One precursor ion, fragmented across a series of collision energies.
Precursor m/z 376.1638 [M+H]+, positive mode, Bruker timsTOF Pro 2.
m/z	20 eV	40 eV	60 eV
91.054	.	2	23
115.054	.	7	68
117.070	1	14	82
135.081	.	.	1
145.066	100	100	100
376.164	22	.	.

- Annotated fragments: 145.066 C10H9O+, 117.070 C9H9+, 115.054 C9H7+, 91.054 C7H7+
- Molecular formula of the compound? C20H20F3N3O
- 2D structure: O=C(c1ccc2c(c1)CCC2)N1CCN(c2ccc(C(F)(F)F)cn2)CC1
- Can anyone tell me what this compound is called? 1-(2,3-dihydro-1H-indene-5-carbonyl)-4-[5-(trifluoromethyl)pyridin-2-yl]piperazine
